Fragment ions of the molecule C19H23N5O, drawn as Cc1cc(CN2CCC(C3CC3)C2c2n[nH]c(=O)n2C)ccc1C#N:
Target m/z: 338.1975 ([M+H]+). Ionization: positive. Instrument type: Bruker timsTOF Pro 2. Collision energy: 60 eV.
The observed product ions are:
77.0397;8
103.0547;28
104.0504;5
128.0500;2
130.0659;100
